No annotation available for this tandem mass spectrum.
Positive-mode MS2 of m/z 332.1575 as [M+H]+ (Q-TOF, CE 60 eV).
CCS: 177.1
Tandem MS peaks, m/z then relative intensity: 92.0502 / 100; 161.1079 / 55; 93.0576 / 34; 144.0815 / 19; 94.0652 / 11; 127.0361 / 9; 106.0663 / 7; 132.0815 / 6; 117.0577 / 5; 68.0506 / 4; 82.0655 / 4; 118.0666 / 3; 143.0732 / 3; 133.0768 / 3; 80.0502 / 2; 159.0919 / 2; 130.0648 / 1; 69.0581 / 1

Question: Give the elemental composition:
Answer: C18H19F2N3O
Question: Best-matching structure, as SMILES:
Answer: C(c1ccccn1)N1CCCC1C(=O)NCc1cc(F)ccc1F
Question: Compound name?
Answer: N-[(2,5-difluorophenyl)methyl]-1-[(pyridin-2-yl)methyl]pyrrolidine-2-carboxamide
